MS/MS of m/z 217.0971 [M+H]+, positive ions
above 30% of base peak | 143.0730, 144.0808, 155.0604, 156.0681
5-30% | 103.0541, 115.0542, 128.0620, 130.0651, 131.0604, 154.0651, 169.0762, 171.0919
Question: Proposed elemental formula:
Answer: C12H12N2O2
Question: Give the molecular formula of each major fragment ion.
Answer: 171.0919 C11H11N2+; 156.0681 C10H8N2+; 155.0604 C10H7N2+; 154.0651 C11H8N+; 144.0808 C10H10N+; 143.0730 C10H9N+; 131.0604 C8H7N2+; 130.0651 C9H8N+
Question: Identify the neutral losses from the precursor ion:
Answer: CH2O2 (formic acid (or H2O + CO)) to 171.0919
Question: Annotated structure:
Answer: Cn1nc(C2CC2C(=O)O)c2ccccc21
Question: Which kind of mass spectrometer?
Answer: Orbitrap ID-X
Question: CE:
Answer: NCE 60
